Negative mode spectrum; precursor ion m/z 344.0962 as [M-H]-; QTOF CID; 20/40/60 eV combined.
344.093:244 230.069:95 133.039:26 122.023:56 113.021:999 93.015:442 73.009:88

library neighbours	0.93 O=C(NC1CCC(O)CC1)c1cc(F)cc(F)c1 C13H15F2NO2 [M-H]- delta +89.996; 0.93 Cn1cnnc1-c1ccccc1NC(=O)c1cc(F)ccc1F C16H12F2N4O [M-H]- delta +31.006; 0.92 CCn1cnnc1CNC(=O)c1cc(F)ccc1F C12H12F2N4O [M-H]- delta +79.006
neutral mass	345.1037
formula	C16H13F2N5O2
smiles	Fc1cccc(F)c1C(=O)Nc1ccc(OC)c(-n2nnnc2C)c1
